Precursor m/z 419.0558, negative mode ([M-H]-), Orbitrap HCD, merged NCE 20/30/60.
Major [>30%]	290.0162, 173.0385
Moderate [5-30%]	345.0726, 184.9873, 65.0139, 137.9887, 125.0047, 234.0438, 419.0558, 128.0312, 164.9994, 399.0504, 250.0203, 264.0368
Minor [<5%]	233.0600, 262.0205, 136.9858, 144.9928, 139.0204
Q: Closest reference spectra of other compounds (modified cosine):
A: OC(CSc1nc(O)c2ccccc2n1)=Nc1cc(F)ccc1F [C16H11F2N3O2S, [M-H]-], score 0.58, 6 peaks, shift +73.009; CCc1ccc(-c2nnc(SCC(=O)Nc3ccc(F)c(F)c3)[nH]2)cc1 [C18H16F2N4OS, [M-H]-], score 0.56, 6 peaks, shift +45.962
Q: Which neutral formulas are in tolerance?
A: C16H10F2N6O6 (+0.2 ppm), C19H15ClF2N4OS (+1.8 ppm), C19H17FN2O4S2 (+4.0 ppm), C10H20F4N2O7S2 (-4.1 ppm); 149 CHNOPSFCl formulas within 5 ppm
Q: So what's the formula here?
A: C19H15ClF2N4OS
Q: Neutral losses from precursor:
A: FH (hydrogen fluoride) to 399.0504
Q: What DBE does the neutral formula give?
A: 13
Q: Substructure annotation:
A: amide; thioether; benzene ring; pyrimidine; aryl fluoride; aryl chloride
Q: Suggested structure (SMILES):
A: O=C(CSc1cc(NCc2ccc(Cl)cc2)ncn1)Nc1cc(F)ccc1F
